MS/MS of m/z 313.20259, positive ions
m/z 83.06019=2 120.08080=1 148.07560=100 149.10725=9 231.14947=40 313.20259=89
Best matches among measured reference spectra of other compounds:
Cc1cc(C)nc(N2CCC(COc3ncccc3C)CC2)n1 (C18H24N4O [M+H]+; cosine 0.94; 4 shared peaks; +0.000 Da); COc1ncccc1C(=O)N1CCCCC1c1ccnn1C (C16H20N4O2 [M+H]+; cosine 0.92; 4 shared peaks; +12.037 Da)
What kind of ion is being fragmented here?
[M+H]+
Possible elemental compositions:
C18H24N4O (+1.0 ppm), C10H28N6O3S (+3.1 ppm), C17H29ClN2O (-4.9 ppm); 10 CHNOPSFCl formulas within 5 ppm
Formula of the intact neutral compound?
C18H24N4O
Looking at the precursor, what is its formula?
C18H25N4O+
Candidate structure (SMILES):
CN(C)c1cccc(C(=O)N2CCCCC2c2ccnn2C)c1
Instrument:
Orbitrap ID-X
Which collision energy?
NCE 20
